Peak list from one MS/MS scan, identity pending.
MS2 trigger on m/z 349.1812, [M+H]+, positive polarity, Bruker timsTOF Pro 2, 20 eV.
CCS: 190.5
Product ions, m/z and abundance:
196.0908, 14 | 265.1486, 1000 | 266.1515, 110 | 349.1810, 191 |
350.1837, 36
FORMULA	C16H24N6OS
SMILES	Cc1noc(C(C)N2CCN(c3nc(C4CCCC4)ns3)CC2)n1
